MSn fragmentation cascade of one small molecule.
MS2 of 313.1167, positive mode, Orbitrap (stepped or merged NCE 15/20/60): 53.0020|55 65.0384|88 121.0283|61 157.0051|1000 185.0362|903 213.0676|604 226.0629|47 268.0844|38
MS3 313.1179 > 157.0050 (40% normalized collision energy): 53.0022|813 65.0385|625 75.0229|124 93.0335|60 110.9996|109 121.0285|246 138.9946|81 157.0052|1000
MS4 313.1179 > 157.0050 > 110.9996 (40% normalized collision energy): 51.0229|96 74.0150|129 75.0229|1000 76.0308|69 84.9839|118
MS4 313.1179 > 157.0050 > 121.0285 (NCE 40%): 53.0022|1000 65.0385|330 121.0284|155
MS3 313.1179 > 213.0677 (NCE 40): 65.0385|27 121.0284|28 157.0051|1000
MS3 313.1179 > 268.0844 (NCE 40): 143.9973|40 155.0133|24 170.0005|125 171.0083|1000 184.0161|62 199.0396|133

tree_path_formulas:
C12H18ClN6O2+ -(CH4N6)-> C11H14ClO2+
Ion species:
[M+H]+
Which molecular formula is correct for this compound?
C12H17ClN6O2
Translate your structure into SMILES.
n1nnn(NCc2cc(Cl)c(OCC)c(OCC)c2)c1N
Which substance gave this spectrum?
N~1~-(3-chloro-4,5-diethoxybenzyl)-1H-tetrazole-1,5-diamine
